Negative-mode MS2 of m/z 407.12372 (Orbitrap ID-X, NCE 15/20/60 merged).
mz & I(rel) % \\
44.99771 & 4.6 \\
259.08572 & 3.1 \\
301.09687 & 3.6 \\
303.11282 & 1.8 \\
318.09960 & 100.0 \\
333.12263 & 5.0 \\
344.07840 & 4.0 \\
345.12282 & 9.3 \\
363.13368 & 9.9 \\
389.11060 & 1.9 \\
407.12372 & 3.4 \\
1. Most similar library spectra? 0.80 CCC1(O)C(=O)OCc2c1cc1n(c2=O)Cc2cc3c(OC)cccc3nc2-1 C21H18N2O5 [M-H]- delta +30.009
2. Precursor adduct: [M-H]-
3. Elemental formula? C22H20N2O6
4. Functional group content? lactone; alcohol; benzene ring; pyridine
5. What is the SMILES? c1c2c(nc3ccccc13)-c1cc3c(c(=O)n1C2OCCO)COC(=O)C3(O)CC
